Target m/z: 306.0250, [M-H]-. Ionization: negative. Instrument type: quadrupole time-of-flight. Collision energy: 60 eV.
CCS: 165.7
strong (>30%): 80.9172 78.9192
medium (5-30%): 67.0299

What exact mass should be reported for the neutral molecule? 307.0320. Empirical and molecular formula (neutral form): C13H14BrN3O. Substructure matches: amide; benzene ring; imidazole; aryl bromide. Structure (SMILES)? O=C(NCCCn1ccnc1)c1ccc(Br)cc1.
